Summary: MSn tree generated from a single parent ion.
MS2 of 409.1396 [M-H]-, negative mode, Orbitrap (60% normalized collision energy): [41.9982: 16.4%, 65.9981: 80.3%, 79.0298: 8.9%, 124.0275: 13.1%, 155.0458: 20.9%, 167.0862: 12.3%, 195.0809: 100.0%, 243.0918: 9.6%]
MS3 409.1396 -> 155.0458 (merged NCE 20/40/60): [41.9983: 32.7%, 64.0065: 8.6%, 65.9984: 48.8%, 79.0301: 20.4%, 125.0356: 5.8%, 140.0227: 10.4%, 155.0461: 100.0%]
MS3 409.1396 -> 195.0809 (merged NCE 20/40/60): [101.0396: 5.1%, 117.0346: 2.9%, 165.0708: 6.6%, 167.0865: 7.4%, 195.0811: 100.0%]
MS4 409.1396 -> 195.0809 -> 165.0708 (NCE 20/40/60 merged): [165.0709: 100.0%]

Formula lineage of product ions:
C22H21N2O6- -(C16H14O3)-> C6H7N2O3-
C22H21N2O6- -(C8H10N2O5)-> C14H11O- -(CH2O)-> C13H9-
formula	C22H22N2O6
class	Diphenylmethanes
name	Darusentan
smiles	COc1cc(OC)nc(OC(C(=O)O)C(OC)(c2ccccc2)c2ccccc2)n1
